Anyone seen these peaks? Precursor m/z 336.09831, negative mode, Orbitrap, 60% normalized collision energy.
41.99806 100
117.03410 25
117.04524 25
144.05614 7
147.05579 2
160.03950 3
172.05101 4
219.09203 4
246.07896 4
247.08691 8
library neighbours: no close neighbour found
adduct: [M+HCOO]-
neutral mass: 291.1008
candidate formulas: C7H19FN3O6P (+1.9 ppm), C12H13F4N3O (+2.2 ppm), C17H13N3O2 (-2.3 ppm), C10H10FN9O (+3.0 ppm), C9H15ClFN7O (-3.3 ppm); 16 CHNOPSFCl formulas within 5 ppm
formula: C17H13N3O2
diagnostic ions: 41.99806 = cyanate
groups: amide, benzene ring, furan, imidazole
smiles: O=C(NCc1nc2ccccc2[nH]1)c1coc2ccccc12
